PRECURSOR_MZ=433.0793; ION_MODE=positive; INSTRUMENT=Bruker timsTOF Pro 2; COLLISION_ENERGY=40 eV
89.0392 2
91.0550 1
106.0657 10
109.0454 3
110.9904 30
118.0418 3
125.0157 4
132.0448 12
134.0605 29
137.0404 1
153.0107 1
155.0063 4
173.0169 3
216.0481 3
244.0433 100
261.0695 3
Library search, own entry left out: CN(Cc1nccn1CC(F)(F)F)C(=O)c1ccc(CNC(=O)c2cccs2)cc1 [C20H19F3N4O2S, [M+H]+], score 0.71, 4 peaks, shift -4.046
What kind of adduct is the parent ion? [M+H]+
Molecular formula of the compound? C21H18ClFN2O3S
Which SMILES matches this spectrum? O=C(NC(CO)c1ccc(Cl)c(F)c1)c1ccc(CNC(=O)c2cccs2)cc1
